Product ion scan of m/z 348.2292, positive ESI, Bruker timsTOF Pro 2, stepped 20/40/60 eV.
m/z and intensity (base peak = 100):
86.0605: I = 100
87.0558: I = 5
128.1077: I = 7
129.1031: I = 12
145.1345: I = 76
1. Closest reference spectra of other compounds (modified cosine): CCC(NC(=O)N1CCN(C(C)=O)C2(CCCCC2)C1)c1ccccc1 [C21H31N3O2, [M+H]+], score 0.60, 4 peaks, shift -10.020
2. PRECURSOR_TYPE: [M+H]+
3. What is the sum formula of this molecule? C19H29N3O3
4. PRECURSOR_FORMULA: C19H30N3O3+
5. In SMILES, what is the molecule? COc1cccc(C2CC(NC(=O)N(CCNC(C)=O)C(C)C)C2)c1
